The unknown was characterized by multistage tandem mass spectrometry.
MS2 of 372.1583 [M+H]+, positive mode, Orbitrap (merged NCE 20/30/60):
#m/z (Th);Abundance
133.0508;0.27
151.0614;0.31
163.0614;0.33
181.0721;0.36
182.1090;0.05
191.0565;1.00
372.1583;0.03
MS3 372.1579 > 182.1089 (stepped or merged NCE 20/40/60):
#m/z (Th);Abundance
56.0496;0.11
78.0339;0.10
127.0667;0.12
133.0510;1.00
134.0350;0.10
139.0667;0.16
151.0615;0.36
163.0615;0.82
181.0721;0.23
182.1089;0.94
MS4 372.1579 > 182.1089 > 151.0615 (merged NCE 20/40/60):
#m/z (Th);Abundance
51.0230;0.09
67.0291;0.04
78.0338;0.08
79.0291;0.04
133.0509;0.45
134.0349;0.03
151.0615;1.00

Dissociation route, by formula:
C17H19FN7O2+ -(C8H6N4O2)-> C9H13FN3+
Q: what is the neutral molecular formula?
C17H18FN7O2
Putative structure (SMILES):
Cn1ncc2c(=O)n(CC(=O)N3CCN(c4cncc(F)c4)CC3)cnc21
